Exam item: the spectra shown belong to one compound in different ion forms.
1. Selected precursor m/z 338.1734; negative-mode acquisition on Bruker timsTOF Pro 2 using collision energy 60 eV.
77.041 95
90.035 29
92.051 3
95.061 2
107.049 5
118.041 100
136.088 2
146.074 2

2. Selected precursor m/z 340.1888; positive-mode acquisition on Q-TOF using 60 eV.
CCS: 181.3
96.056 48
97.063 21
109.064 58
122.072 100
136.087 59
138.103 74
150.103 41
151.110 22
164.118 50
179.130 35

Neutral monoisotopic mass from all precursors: 339.1807 from 338.1734 as [M-H]-, 339.1815 from 340.1888 as [M+H]+.
Molecular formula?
C17H21N7O
Which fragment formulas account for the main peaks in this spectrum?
from the [M+H]+ precursor, 164.118 C9H14N3+; 138.103 C7H12N3+; 136.087 C7H10N3+; 122.072 C6H8N3+; 96.056 C4H6N3+
Proposed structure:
CC(NC(=O)Cn1nnc2ccccc21)c1nnc2n1CCCCC2
